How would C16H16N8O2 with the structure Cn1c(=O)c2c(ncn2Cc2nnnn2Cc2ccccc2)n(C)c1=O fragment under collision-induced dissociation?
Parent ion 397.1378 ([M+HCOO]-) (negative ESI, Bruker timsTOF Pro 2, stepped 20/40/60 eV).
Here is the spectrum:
strong (>30%): 179.0570 218.0677 351.1306
medium (5-30%): 131.0621 260.0754
weak (<5%): 114.0565 126.0555 164.0348 165.0913 168.0437 219.0662 267.0854 294.1060 352.1294
